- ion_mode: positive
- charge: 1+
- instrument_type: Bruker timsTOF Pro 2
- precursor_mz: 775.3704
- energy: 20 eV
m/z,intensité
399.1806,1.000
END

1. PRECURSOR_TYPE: [2M+Na]+
2. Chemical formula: C22H24N4O2
3. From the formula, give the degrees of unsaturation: 13
